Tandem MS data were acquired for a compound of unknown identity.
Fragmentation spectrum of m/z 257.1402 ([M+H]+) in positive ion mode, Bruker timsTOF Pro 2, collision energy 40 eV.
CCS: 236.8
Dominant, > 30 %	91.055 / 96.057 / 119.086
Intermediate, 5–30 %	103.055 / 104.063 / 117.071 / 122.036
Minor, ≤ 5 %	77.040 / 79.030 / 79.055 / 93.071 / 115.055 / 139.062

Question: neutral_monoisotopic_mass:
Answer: 256.1324
Question: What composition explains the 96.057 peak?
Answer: C4H6N3+
Question: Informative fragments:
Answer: 91.055 = benzyl/tropylium, 77.040 = phenyl
Question: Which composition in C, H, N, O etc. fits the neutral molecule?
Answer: C14H16N4O
Question: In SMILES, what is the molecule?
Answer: Cc1ccccc1C(C)NC(=O)Nc1cccnn1
Question: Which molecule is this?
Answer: 1-[1-(2-methylphenyl)ethyl]-3-(pyridazin-3-yl)urea
